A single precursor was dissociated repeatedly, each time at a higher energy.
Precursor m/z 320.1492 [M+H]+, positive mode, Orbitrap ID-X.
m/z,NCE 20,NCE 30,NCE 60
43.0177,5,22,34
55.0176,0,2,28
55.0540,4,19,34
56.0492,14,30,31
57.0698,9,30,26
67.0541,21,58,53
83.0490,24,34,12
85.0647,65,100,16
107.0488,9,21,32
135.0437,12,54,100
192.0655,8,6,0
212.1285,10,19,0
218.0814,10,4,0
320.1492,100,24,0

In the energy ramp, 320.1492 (C17H22NO5+) starts as the base peak and 135.0437 (C8H7O2+) ends as it.
- Formula: C17H21NO5
- Resolved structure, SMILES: O=C(C1COc2ccccc2O1)N1CC(OCC2CCOC2)C1
